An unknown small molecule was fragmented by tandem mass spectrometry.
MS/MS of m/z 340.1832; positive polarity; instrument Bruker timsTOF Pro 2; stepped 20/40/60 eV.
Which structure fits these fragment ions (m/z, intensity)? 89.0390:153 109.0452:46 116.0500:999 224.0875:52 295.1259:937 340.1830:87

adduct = [M+H]+
neutral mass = 339.1747
formula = C20H22FN3O
smiles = CN(C)CCN(Cc1cccc(C#N)c1)C(=O)Cc1ccc(F)cc1
name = N-[(3-cyanophenyl)methyl]-N-[2-(dimethylamino)ethyl]-2-(4-fluorophenyl)acetamide
